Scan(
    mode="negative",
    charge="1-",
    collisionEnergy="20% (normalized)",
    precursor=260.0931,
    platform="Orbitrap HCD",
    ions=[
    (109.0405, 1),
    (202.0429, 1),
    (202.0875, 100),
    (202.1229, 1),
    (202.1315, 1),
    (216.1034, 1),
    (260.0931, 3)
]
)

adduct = [M-H]-
candidate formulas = C14H15NO4 (+1.0 ppm), C9H18F3NO2S (-2.5 ppm), C7H12F5N5 (-3.5 ppm); 10 CHNOPSFCl formulas within 5 ppm
formula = C14H15NO4
precursor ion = C14H14NO4-
fragments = 202.0875 C12H12NO2-
smiles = O=C(O)COc1ccc(C(=O)N2CC=CCC2)cc1
